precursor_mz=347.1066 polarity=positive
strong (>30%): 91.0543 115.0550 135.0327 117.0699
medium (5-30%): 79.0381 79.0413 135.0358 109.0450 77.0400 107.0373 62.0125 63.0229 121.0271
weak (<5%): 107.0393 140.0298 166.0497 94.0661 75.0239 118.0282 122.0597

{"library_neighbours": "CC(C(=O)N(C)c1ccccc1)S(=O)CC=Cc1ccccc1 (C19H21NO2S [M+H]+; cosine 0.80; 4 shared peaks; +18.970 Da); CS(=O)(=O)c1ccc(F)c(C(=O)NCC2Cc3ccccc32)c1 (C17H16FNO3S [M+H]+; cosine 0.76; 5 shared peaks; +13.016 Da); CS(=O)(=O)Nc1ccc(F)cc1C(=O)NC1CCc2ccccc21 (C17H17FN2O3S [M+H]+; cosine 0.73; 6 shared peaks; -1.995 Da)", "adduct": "[M+H]+", "candidate_formulas": "C17H15F5O2 (+0.3 ppm), C17H18N2O4S (+1.7 ppm), C19H20Cl2N2 (-3.0 ppm); 93 CHNOPSFCl formulas within 10 ppm", "formula": "C17H18N2O4S", "precursor_ion": "C17H19N2O4S+", "fragments": "135.0327 C7H5NO2+, 117.0699 C9H9+, 115.0550 C9H7+, 107.0373 C6H5NO+, 94.0661 C6H8N+, 91.0543 C7H7+, 77.0400 C6H5+, 75.0239 C6H3+", "groups": "methoxy, sulfonamide, carbamate, benzene ring", "smiles": "c1cc(NC(=O)OC)ccc1S(=O)(=O)NCC1Cc2ccccc21", "instrument": "Bruker timsTOF Pro 2", "collision_energy": "60 eV", "ccs": "181.2"}
